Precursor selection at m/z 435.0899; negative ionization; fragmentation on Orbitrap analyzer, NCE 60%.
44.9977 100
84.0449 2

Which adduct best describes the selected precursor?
[M+HCOO]-
exact_mass_neutral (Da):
390.0913
Formulas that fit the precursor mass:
C17H21Cl2FN2O3 (+1.0 ppm), C14H18N2O11 (+1.6 ppm), C26H15ClN2 (-1.7 ppm), C21H12F2N4O2 (-2.9 ppm), C12H23FN2O7S2 (-3.5 ppm); 94 CHNOPSFCl formulas within 5 ppm
Formula:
C17H21Cl2FN2O3
Functional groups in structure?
alcohol; urea; benzene ring; morpholine; aryl fluoride; aryl chloride
Candidate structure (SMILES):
O=C(NC1CCC(O)CC1)N1CCOC(c2cc(F)c(Cl)cc2Cl)C1
